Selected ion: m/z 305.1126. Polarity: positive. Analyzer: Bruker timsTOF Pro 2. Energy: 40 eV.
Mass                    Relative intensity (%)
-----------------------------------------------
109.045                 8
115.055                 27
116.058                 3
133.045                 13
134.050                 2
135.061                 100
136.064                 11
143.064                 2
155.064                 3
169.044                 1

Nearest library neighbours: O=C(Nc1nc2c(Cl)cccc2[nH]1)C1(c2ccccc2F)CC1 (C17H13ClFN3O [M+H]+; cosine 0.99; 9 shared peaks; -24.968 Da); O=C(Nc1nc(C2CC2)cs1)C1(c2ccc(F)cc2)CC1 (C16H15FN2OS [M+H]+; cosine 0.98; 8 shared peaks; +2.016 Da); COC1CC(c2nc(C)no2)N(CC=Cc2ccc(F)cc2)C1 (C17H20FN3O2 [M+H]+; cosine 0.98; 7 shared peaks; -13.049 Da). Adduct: [M+H]+. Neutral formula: C16H17FN2OS. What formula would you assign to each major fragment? 135.061 C9H8F+; 133.045 C9H6F+; 115.055 C9H7+; 109.045 C7H6F+. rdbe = 9. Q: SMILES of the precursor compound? CC(C)c1csc(NC(=O)C2(c3ccc(F)cc3)CC2)n1.
